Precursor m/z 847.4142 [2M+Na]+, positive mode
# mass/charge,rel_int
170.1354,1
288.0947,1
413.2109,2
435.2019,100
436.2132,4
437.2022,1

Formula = C22H28N4O4
Groups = amide, methoxy, benzene ring, morpholine, pyrimidine
Smiles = COc1ccc2c(c1)CCCN2C(=O)CCc1c(C)nc(N2CCOCC2)[nH]c1=O
Instrument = Bruker timsTOF Pro 2
Collision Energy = 20/40/60 eV combined
